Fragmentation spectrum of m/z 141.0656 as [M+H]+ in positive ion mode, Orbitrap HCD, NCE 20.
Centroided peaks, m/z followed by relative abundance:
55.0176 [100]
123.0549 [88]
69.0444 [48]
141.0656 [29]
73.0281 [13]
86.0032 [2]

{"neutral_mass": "140.0586", "formula": "C6H8N2O2", "neutral_losses": "H2O (water) to 123.0549", "smiles": "O=C(O)CCn1cccn1", "name": "3-(1H-pyrazol-1-yl)propanoic acid"}
